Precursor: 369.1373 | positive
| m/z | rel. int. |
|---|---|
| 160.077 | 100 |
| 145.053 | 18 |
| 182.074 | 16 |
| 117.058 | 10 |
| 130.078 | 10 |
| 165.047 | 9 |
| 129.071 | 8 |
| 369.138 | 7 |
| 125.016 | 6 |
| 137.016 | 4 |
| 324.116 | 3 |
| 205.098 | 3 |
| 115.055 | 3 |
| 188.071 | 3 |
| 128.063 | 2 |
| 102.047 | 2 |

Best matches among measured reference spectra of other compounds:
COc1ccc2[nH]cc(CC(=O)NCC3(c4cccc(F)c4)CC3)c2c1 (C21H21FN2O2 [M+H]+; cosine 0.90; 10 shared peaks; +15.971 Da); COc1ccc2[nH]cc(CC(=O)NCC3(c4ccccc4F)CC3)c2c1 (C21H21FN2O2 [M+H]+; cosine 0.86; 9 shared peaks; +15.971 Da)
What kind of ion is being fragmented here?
[M+H]+
exact_mass_neutral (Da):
368.1292
Identify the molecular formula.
C21H21ClN2O2
Annotate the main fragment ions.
182.074 C10H13ClN+; 160.077 C10H10NO+; 117.058 C8H7N+
Unsaturation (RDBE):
12
Annotated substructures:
amide, methoxy, benzene ring, indole, aryl chloride
Proposed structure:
COc1ccc2[nH]cc(CC(=O)NCC3(c4cccc(Cl)c4)CC3)c2c1
MS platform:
Bruker timsTOF Pro 2
Which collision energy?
20/40/60 eV combined
Collision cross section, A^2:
186.3
